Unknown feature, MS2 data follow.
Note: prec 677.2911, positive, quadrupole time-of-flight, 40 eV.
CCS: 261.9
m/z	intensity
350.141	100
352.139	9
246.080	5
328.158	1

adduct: [2M+Na]+
formula: C16H25NO4S
smiles: c1cc(OC)cc(S(=O)(=O)N(CC)C2CCCCC2)c1OC
name: N-cyclohexyl-N-ethyl-2,5-dimethoxybenzene-1-sulfonamide
